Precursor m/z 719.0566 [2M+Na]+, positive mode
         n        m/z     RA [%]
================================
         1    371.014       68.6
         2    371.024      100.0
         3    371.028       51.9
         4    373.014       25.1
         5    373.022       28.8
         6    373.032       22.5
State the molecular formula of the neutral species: C16H13ClN2O3S
Instrument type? Bruker timsTOF Pro 2
Energy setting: 40 eV
CCS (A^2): 253.8
